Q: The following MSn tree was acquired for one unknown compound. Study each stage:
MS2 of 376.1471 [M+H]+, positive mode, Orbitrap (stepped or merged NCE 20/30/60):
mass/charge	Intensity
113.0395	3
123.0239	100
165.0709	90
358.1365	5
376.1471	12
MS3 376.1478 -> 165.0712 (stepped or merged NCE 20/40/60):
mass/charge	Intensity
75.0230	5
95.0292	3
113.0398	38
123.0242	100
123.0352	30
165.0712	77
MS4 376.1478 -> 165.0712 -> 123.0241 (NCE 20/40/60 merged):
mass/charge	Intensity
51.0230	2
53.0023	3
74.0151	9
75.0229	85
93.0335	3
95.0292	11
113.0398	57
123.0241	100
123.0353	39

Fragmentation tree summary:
C21H24ClFNO2+ -(C11H14ClNO)-> C10H10FO+ -(C3H6)-> C7H4FO+
1. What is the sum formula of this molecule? C21H23ClFNO2
2. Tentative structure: O=C(CCCN1CCC(O)(c2ccc(Cl)cc2)CC1)c1ccc(F)cc1
3. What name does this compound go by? haloperidol
